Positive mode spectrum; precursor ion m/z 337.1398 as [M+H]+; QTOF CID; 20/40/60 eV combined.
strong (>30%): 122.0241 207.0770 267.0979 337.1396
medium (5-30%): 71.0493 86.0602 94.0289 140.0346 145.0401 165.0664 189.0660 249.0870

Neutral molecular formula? C16H20N2O6
Substructure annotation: carboxylic acid; amide; pyridine; morpholine
Structure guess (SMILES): O=C(O)CC1COCCN1C(=O)c1ccnc(OC2CCOC2)c1
